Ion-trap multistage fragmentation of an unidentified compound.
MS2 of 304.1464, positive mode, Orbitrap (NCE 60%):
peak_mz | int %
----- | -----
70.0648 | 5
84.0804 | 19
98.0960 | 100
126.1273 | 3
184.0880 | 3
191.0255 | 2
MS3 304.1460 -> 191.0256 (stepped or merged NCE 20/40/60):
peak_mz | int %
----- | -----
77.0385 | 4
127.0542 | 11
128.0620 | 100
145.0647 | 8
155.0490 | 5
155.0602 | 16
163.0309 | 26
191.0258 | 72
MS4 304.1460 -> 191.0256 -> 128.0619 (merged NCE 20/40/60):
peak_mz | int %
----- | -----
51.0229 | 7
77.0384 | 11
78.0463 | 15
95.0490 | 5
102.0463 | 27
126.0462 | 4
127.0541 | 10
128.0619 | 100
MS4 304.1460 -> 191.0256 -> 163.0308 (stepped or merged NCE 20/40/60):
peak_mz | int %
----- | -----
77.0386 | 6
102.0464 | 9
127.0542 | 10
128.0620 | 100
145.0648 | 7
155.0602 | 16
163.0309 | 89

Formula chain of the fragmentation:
C18H23ClNO+ -(C7H15N)-> C11H8ClO+ -(CClO)-> C10H8+
C18H23ClNO+ -(C7H15N)-> C11H8ClO+ -(CO)-> C10H8Cl+
- Anyone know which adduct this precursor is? [M+H]+
- Predicted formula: C18H22ClNO
- Suggested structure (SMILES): Clc1ccc(OCCCN2CCCCC2)c2ccccc12
